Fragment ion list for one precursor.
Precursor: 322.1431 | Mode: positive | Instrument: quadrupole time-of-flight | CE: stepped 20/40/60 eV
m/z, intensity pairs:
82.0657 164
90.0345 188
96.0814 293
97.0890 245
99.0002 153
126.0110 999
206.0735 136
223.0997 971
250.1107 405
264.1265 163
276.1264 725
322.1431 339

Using [M+H]+, the arithmetic 322.1431 - 1.0073 gives 321.1358 Da for M.
42 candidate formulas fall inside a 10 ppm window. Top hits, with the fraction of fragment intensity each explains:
C15H20ClN5O +0.6 ppm, 100%
C14H20N5O2P +1.1 ppm, 100%
C16H15N7O +6.3 ppm, 97%
Product-ion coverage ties C15H20ClN5O with C14H20N5O2P; formula assigned as C15H20ClN5O (+0.6 ppm, RDBE 8).
Consistent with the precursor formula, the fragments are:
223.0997 C12H16ClN2+, loss of C3H5N3O
126.0110 C6H5ClN+, loss of C9H16N4O
97.0890 C6H11N+, loss of C9H10ClN4O
96.0814 C6H10N+, loss of C9H11ClN4O
90.0345 C6H4N+, loss of C9H17ClN4O
Cleaved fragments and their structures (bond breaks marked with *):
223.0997 *C1CCCCC1NCc1ccc(Cl)cn1
126.0110 *Cc1ccc(Cl)cn1
97.0890 *NC1CCCCC1*
96.0814 *NC1CCCCC1*
Best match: c1(CNC2CCCCC2n2cc(CO)nn2)ccc(Cl)cn1 [C15H20ClN5O]
